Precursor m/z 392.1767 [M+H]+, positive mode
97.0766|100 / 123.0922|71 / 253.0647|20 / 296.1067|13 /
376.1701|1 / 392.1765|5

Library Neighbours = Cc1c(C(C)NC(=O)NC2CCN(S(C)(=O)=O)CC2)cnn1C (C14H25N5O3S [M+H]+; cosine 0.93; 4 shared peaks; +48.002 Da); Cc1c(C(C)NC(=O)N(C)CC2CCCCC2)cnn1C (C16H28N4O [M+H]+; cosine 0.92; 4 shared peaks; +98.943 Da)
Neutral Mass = 391.1678
Candidate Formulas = C16H19F2N9O (+3.5 ppm), C18H25N5O3S (+4.1 ppm), C19H18FN9 (+6.4 ppm), C15H23F2N5O5 (+6.9 ppm); 96 CHNOPSFCl formulas within 10 ppm
Formula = C18H25N5O3S
Fragments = 253.0647 C11H13N2O3S+, 123.0922 C7H11N2+, 97.0766 C5H9N2+
Groups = sulfonamide; urea; benzene ring; pyrazole
Smiles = CNS(=O)(=O)c1cccc2c1CCN(C(=O)NC(C)c1cnn(C)c1C)C2
Instrument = Bruker timsTOF Pro 2
Collision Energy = 20 eV
